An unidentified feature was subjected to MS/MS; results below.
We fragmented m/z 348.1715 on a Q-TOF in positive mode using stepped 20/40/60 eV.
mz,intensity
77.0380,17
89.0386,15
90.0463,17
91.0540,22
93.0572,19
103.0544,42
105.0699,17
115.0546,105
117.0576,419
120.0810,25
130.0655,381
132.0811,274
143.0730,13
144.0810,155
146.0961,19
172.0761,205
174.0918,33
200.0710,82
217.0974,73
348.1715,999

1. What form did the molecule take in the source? [M+H]+
2. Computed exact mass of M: 347.1634
3. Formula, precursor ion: C21H22N3O2+
4. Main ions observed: 217.0974 C12H13N2O2+, 200.0710 C12H10NO2+, 172.0761 C11H10NO+, 144.0810 C10H10N+, 132.0811 C9H10N+, 130.0655 C9H8N+, 117.0576 C8H7N+, 115.0546 C9H7+
5. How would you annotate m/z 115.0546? C9H7+
6. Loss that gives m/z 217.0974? C9H9N
7. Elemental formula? C21H21N3O2
8. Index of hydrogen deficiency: 13
9. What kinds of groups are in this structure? amide, benzene ring, pyridine
10. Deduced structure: C(NC(=O)c1c(C)c(=O)n(C)c2ccccc12)C1CC1c1cccnc1
